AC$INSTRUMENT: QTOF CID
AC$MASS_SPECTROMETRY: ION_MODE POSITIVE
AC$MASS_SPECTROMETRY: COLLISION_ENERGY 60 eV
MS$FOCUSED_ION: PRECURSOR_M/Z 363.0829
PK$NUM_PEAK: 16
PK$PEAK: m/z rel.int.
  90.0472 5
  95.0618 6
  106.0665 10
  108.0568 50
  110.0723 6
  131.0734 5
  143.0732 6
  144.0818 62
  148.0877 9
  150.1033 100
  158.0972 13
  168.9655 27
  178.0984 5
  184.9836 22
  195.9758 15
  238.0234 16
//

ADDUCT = [M+H]+
FORMULA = C16H19BrN4O
FRAGMENTS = 150.1033 C8H12N3+; 144.0818 C10H10N+; 108.0568 C5H6N3+
SMILES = Cc1cc(NC2CCCN(c3cnn(C)c3)C2=O)ccc1Br
